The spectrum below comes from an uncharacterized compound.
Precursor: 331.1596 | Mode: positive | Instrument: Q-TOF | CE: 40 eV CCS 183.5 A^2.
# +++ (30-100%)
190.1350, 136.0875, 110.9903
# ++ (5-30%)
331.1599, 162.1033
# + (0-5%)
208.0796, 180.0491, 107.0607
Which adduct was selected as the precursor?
[M+H]+
MolecularFormula:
C17H22N4OS
SMILES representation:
Cc1cc(N2CCC(N(C)C(=O)c3cccs3)CC2)nc(C)n1
State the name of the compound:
N-[1-(2,6-dimethylpyrimidin-4-yl)piperidin-4-yl]-N-methylthiophene-2-carboxamide
